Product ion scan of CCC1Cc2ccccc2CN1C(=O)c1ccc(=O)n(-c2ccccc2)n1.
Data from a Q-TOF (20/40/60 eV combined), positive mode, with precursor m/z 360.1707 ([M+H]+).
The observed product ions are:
strong (>30%): 145.1021 199.0511 360.1706
medium (5-30%): 77.0392 91.0549 105.0706 115.0550 117.0703
